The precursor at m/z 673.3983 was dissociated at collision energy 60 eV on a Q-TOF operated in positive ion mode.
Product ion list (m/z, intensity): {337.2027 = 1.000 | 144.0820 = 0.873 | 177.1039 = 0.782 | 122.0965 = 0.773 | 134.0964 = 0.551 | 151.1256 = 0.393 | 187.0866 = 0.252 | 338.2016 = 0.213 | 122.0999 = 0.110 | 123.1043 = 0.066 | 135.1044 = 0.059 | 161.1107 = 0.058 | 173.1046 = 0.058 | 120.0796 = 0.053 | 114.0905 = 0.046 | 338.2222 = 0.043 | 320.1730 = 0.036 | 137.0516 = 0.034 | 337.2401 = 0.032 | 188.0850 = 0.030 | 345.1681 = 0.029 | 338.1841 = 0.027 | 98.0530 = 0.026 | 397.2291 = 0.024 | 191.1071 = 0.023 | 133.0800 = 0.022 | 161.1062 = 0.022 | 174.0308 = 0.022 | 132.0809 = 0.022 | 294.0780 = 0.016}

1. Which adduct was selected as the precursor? [2M+H]+
2. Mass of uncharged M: 336.1950
3. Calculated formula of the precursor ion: C40H49N8O2+
4. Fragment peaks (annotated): 337.2027 C20H25N4O+; 187.0866 C11H11N2O+; 177.1039 C10H13N2O+; 144.0820 C10H10N+; 135.1044 C9H13N+; 134.0964 C9H12N+; 122.0965 C8H12N+; 120.0796 C8H10N+
5. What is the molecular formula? C20H24N4O
6. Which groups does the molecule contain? urea, benzene ring, pyridine, indole
7. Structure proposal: c1cc2c(CCNC(=O)NCC(C)(C)c3ccncc3)cccc2[nH]1
